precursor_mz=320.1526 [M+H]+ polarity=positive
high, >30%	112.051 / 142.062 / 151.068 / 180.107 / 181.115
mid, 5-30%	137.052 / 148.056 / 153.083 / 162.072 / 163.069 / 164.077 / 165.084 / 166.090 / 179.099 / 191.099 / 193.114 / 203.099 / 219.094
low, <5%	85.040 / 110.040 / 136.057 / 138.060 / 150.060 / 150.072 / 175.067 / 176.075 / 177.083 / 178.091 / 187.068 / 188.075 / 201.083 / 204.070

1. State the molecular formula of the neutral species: C15H18FN5O2
2. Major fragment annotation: 180.107 C10H13FN2+; 151.068 C8H8FN2+; 142.062 C5H8N3O2+
3. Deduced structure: c12cc(F)ccc1N(C(=O)Cn1ncn(C)c1=O)CCCN2C
4. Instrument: Bruker timsTOF Pro 2
5. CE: 40 eV
